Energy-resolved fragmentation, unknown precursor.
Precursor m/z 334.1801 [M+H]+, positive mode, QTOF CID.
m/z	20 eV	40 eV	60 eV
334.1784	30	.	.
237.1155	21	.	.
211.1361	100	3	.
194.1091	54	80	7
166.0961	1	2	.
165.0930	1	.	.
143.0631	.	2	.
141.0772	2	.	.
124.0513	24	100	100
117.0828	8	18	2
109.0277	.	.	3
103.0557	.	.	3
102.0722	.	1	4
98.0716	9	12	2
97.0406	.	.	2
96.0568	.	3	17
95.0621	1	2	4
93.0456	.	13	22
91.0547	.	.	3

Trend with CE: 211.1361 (C10H16FN4+) dominant early, 124.0513 (C5H6N3O+) dominant late.
Annotate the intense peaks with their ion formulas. 237.1155 C11H14FN4O+; 211.1361 C10H16FN4+; 194.1091 C10H13FN3+; 124.0513 C5H6N3O+; 117.0828 C5H10FN2+; 98.0716 C4H8N3+
Which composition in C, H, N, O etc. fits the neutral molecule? C15H20FN7O
Title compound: 1-{[(2S,4S)-4-fluoro-1-[(pyrimidin-5-yl)methyl]pyrrolidin-2-yl]methyl}-3-(1-methyl-1H-pyrazol-3-yl)urea
In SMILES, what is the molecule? Cn1ccc(NC(=O)NCC2CC(F)CN2Cc2cncnc2)n1
